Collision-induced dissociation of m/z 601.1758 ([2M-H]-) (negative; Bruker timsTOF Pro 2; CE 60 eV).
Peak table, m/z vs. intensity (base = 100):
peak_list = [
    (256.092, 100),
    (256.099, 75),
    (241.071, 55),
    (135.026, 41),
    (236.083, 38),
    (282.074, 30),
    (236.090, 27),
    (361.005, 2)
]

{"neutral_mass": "301.0926", "formula": "C14H14F3NO3", "groups": "carboxylic acid; amide; benzene ring; trifluoromethyl", "smiles": "c1(C(F)(F)F)ccc(C(C)NC(=O)C2CC2C(=O)O)cc1"}
